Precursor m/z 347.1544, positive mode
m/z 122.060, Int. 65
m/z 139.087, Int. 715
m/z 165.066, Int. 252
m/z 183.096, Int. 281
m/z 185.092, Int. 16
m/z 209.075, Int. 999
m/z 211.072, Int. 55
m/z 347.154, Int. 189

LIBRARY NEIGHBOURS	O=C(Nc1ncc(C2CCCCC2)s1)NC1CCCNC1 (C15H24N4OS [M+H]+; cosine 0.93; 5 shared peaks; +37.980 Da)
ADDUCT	[M+H]+
FORMULA	C17H22N4O2S
FRAGMENTS	209.075 C10H13N2OS+, 183.096 C9H15N2S+, 165.066 C8H9N2O2+, 139.087 C7H11N2O+, 122.060 C7H8NO+
RDBE	9
NAME	1-[(6-methoxypyridin-2-yl)methyl]-3-[2-(4,5,6,7-tetrahydro-1,3-benzothiazol-2-yl)ethyl]urea
SMILES	COc1cccc(CNC(=O)NCCc2nc3c(s2)CCCC3)n1
INSTRUMENT	Bruker timsTOF Pro 2
COLLISION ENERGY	20 eV
CCS	183.1
